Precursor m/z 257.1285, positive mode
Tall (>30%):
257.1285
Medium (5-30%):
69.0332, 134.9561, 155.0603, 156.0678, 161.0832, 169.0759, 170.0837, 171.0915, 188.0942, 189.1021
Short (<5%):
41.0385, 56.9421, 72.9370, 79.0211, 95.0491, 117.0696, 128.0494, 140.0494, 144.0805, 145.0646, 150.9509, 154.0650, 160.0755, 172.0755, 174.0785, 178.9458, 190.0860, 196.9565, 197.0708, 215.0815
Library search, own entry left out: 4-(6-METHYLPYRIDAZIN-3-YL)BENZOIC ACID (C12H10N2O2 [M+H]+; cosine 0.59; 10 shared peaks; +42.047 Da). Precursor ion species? [M+H]+. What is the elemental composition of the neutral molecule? C15H16N2O2. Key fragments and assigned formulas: 189.1021 C11H13N2O+; 188.0942 C11H12N2O+; 171.0915 C11H11N2+; 170.0837 C11H10N2+; 169.0759 C11H9N2+; 156.0678 C10H8N2+; 155.0603 C10H7N2+; 69.0332 C4H5O+. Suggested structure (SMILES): Cc1cc2[nH]c(=O)cc(C)c2cc1NC(=O)C1CC1. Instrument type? Orbitrap ID-X, MSn scans merged into one pseudo-MS2. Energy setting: merged NCE 15/20/40/60.
